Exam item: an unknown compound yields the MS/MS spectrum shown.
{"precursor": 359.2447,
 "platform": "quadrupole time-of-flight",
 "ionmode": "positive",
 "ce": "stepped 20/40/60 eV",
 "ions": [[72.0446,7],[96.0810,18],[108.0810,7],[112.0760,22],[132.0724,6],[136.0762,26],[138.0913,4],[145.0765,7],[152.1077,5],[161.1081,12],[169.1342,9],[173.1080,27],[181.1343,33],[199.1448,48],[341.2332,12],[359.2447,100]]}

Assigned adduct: [M+H]+. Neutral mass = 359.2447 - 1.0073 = 358.2374 Da.
Mass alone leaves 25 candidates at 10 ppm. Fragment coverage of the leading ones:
C20H30N4O2 +1.5 ppm, 97%
C17H31FN4O3 -1.7 ppm, 73%
C18H35N2O3P -3.1 ppm, 73%
C13H27FN10O +5.8 ppm, 64%
C17H34N4O2S -7.9 ppm, 76%
best_formula=C20H30N4O2 ppm_error=+1.5 rdbe=8
Can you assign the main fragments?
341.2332 C20H29N4O+, loss of water (H2O)
199.1448 C10H19N2O2+, loss of C10H12N2
181.1343 C10H17N2O+, loss of C10H14N2O
173.1080 C11H13N2+, loss of C9H18N2O2
136.0762 C8H10NO+, loss of C12H21N3O
112.0760 C6H10NO+, loss of C14H21N3O
96.0810 C6H10N+, loss of C14H21N3O2
Product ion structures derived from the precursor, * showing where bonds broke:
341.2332 *C1(CC(=O)N(C)C)CCCN(Cc2nc3ccccc3n2CCC)C1
199.1448 *CN1CCCC(O)(CC(=O)N(C)C)C1
181.1343 *CN1CCCC(*)(CC(=O)N(C)C)C1
173.1080 *Cc1nc2ccccc2n1CCC
Taken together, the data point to CCCn1c(CN2CCCC(O)(CC(=O)N(C)C)C2)nc2ccccc21 (C20H30N4O2).
